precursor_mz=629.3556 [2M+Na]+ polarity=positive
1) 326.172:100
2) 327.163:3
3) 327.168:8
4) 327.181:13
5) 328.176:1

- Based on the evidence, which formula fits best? C18H25NO3
- Major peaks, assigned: 326.172 C18H25NNaO3+
- MS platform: Bruker timsTOF Pro 2
- Collision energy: 20 eV
- CCS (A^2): 255.6
